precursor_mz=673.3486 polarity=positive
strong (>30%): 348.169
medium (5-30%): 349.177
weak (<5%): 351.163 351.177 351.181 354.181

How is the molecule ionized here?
[2M+Na]+
What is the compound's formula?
C19H23N3O2
Which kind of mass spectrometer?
Bruker timsTOF Pro 2
Which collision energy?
20 eV
Collision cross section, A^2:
251.7
